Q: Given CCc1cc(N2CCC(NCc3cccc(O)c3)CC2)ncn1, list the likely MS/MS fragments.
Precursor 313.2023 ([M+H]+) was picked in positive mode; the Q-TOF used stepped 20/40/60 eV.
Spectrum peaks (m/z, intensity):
#mz	abundance
94.0528	5
107.0509	10
108.0687	3
109.0765	19
121.0638	5
123.0921	2
124.0871	3
136.0876	61
150.1025	9
176.1094	6
177.1142	4
178.1311	3
190.1348	4
205.1422	4
313.2029	100
